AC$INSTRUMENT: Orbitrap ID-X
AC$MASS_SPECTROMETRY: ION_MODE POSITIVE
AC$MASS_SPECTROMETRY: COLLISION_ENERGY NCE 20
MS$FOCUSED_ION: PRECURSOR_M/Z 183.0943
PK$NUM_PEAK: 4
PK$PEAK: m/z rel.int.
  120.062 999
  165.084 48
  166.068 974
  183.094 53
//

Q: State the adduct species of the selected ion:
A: [M+H]+
Q: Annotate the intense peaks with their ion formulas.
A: 166.068 C6H10F2NO2+; 165.084 C6H11F2N2O+; 120.062 C5H8F2N+
Q: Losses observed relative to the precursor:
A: H3N (ammonia) to 166.068, H2O (water) to 165.084
Q: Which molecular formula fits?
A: C6H12F2N2O2
Q: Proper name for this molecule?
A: Eflornithine
Q: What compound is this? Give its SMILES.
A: NCCCC(N)(C(=O)O)C(F)F
